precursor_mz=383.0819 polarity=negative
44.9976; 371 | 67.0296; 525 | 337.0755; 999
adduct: [M+HCOO]-
candidate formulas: C17H14N4O2S (-0.1 ppm), C7H18ClF2N6O3P (+0.7 ppm), C9H16ClFN8OS (-1.0 ppm), C14H15FN4O3S (-3.5 ppm), C10H11FN10OS (+4.4 ppm); 49 CHNOPSFCl formulas within 5 ppm
formula: C17H14N4O2S
fragments: 337.0755 C17H13N4O2S-, 67.0296 C3H3N2-
neutral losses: CH2O2 (formic acid from the adduct) to 337.0755
smiles: O=C(NCC(c1ccco1)n1cccn1)c1ccc2ncsc2c1
instrument: Orbitrap ID-X
collision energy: NCE 15/20/60 merged
